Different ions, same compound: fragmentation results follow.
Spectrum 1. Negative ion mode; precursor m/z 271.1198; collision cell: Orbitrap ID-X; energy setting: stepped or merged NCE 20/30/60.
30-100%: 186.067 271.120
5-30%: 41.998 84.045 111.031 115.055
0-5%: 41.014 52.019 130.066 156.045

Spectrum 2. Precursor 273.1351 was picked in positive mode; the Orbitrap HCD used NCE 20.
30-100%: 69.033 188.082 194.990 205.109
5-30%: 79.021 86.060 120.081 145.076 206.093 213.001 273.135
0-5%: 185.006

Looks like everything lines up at 272.1271 from 271.1198 as [M-H]-; 272.1278 from 273.1351 as [M+H]+ neutral.
Q: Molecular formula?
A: C14H16N4O2
Q: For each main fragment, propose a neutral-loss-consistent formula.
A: from the [M+H]+ precursor, 205.109 C10H13N4O+; 188.082 C10H10N3O+; 120.081 C8H10N+; 86.060 C4H8NO+; 69.033 C4H5O+
Q: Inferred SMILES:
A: c1(C(Cc2ccccc2)NC(=O)C2CC2)n[nH]c(=O)[nH]1
